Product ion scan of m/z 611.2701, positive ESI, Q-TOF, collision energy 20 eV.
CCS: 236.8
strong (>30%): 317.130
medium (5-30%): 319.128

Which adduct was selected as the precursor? [2M+Na]+. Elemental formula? C15H22N2O2S.
